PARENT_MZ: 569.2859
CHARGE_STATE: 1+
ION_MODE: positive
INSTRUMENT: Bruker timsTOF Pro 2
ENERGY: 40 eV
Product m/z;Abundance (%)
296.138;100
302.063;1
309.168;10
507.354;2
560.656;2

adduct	[2M+Na]+
formula	C15H19N3O2
fragments	296.138 C15H19N3NaO2+
